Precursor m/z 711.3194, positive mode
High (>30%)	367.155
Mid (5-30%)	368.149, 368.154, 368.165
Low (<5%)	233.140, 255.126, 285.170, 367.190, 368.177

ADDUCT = [2M+Na]+
FORMULA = C18H21FN4O2
SMILES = O=C(Nc1ncccn1)C1CCN(CCOc2ccccc2F)CC1
NAME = 1-[2-(2-fluorophenoxy)ethyl]-N-(pyrimidin-2-yl)piperidine-4-carboxamide
INSTRUMENT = Bruker timsTOF Pro 2
COLLISION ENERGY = 40 eV
